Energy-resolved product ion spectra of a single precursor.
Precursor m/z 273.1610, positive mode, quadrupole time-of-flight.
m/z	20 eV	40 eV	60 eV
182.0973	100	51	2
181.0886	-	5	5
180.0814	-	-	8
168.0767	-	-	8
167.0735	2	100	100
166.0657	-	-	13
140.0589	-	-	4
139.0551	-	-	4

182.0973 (C13H12N+) rules the low-energy spectrum, and 167.0735 (C12H9N+) rules the high-energy one.
1. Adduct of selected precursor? [M+H]+
2. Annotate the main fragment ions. 182.0973 C13H12N+; 167.0735 C12H9N+; 166.0657 C12H8N+
3. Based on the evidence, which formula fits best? C16H20N2O2
4. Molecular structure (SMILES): Cc1ccc(C(NCC(O)CO)c2ccccn2)cc1
5. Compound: (2R)-3-{[(4-methylphenyl)(pyridin-2-yl)methyl]amino}propane-1,2-diol
